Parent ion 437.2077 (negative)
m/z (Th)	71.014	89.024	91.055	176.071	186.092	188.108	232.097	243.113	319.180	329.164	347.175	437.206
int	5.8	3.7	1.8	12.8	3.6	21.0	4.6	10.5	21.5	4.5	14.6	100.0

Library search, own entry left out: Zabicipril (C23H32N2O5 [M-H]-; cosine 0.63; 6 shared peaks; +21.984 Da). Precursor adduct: [M-H]-. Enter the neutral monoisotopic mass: 438.2155. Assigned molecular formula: C25H30N2O5. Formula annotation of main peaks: 347.175 C22H23N2O2-, 319.180 C21H23N2O-, 243.113 C14H15N2O2-, 188.108 C12H14NO-, 176.071 C10H10NO2-. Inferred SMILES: CCOC(=O)C(CCc1ccccc1)NC(C)C(=O)N1Cc2ccccc2CC1C(=O)O. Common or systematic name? quinapril. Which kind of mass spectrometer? Orbitrap ID-X. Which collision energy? NCE 20.
